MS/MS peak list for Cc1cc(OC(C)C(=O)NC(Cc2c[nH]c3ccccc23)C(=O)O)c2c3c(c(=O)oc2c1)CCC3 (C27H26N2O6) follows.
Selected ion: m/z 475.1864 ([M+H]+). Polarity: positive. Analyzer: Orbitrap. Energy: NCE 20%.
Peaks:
Mid, 5-30%	187.1230 [C12H15N2+] 205.0972 [C11H13N2O2+] 213.1025 [C13H13N2O+] 214.0861 [C13H12NO2+] 245.0919 [C13H13N2O3+] 259.1074 [C14H15N2O3+] 271.0963 [C16H15O4+] 288.1231 [C16H18NO4+]
High, >30%	130.0650 [C9H8N+] 159.0915 [C10H11N2+] 188.0705 [C11H10NO2+] 217.0859 [C13H13O3+] 231.1127 [C13H15N2O2+] 243.1013 [C15H15O3+] 429.1809 [C26H25N2O4+] 475.1860 [C27H27N2O6+]
